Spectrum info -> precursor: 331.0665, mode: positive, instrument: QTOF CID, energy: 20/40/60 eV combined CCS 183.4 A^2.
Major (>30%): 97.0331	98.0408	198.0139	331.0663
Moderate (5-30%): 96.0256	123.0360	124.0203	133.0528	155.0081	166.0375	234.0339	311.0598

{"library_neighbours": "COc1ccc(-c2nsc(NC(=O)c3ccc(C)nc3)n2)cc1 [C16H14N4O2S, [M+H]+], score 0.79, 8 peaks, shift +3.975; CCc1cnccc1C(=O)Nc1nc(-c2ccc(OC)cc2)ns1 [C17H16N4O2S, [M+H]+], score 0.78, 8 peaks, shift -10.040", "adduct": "[M+H]+", "candidate_formulas": "C15H11FN4O2S (+1.7 ppm), C11H16F2O7S (+2.3 ppm), C8H14F4O9 (+5.5 ppm), C12H15N2O7P (-7.5 ppm), C11H13F3O8 (+9.0 ppm); 98 CHNOPSFCl formulas within 10 ppm", "formula": "C15H11FN4O2S", "fragments": "311.0598 C15H11N4O2S+; 124.0203 C6H3FNO+; 98.0408 C5H5FN+", "neutral_losses": "FH (hydrogen fluoride) to 311.0598", "smiles": "COc1cccc(-c2nsc(NC(=O)c3ccncc3F)n2)c1"}
